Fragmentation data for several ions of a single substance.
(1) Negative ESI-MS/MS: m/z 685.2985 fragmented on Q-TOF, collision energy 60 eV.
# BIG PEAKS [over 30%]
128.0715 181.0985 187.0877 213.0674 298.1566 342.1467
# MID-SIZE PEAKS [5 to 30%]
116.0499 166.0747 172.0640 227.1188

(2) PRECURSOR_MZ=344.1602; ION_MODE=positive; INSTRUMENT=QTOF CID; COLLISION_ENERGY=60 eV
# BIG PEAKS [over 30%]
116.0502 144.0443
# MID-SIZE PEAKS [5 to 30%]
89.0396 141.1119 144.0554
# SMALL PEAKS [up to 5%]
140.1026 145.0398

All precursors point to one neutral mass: 343.1529 from 685.2985 as [2M-H]-, 343.1529 from 344.1602 as [M+H]+.
From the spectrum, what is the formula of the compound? C18H21N3O4
Can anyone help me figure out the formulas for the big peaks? from the [2M-H]- precursor, 342.1467 C18H20N3O4-; 298.1566 C17H20N3O2-; 213.0674 C12H9N2O2-; 181.0985 C9H13N2O2-; 128.0715 C6H10NO2-
Give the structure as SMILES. CN(CC(=O)N1CCCC(C(=O)O)C1)C(=O)c1cccc(CC#N)c1
